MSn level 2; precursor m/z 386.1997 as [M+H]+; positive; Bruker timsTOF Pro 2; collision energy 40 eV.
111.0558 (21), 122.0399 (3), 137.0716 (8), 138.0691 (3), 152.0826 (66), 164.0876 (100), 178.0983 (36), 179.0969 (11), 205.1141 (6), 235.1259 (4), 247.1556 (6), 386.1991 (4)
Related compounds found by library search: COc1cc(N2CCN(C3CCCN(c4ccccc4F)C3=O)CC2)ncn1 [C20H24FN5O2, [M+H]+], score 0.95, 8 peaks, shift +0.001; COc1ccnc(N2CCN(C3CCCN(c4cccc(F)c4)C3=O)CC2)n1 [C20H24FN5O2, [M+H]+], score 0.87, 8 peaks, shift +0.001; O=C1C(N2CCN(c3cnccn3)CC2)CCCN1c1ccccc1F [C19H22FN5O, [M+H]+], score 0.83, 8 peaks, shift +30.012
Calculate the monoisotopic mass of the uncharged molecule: 385.1914
Determine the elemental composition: C20H24FN5O2
Deduced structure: COc1cc(N2CCN(C3CCCN(c4cccc(F)c4)C3=O)CC2)ncn1
